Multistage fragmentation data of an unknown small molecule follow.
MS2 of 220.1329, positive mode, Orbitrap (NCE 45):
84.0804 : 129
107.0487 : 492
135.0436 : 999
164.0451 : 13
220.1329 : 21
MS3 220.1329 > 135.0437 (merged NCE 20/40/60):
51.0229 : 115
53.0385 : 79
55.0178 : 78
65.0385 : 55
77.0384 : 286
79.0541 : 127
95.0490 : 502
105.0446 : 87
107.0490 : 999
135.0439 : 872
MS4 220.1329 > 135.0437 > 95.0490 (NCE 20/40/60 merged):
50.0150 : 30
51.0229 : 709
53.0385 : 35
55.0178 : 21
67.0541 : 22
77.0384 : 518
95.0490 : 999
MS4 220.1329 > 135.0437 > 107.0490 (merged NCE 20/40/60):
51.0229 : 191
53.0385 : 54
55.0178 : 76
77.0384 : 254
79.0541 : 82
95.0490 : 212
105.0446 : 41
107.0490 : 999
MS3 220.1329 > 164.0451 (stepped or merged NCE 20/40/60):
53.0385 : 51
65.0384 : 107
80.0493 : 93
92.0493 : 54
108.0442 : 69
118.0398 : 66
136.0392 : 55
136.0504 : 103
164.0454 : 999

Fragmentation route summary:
C13H18NO2+ -(C5H11N)-> C8H7O2+ -(C2O)-> C6H7O+
C13H18NO2+ -(C5H11N)-> C8H7O2+ -(CO)-> C7H7O+
ADDUCT	[M+H]+
FORMULA	C13H17NO2
SMILES	O=C(O)c1ccc(CN2CCCCC2)cc1
